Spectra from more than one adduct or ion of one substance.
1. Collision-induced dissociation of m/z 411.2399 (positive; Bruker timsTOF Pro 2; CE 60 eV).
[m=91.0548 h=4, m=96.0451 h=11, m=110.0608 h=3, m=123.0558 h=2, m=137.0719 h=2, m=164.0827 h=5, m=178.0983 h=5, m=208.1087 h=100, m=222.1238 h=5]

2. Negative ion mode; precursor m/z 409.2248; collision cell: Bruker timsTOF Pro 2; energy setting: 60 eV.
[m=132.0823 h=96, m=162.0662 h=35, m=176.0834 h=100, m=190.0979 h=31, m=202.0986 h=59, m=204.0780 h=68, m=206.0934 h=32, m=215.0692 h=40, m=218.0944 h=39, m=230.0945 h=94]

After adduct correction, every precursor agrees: 410.2326 from 411.2399 as [M+H]+, 410.2321 from 409.2248 as [M-H]-.
{"formula": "C23H30N4O3", "fragments": "from the [M-H]- precursor, 230.0945 C12H12N3O2-, 204.0780 C10H10N3O2-, 202.0986 C11H12N3O-, 176.0834 C9H10N3O-, 132.0823 C9H10N-", "smiles": "O=c1[nH]c(N2CCOCC2)nc(C)c1CCC(=O)NCC1(c2ccccc2)CCC1", "name": "3-[4-methyl-2-(morpholin-4-yl)-6-oxo-1,6-dihydropyrimidin-5-yl]-N-[(1-phenylcyclobutyl)methyl]propanamide"}
